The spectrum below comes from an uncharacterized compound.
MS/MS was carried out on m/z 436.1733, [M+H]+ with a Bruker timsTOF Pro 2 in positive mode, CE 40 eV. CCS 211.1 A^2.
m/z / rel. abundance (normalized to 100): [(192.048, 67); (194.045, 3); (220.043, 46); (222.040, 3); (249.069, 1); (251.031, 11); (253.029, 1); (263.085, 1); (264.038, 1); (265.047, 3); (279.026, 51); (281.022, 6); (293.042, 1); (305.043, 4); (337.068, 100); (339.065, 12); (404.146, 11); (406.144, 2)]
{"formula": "C21H29N3O3S2", "smiles": "COCCn1c(SCC(=O)NC2CCCCC2)nc2sc3c(c2c1=O)CCCC3"}
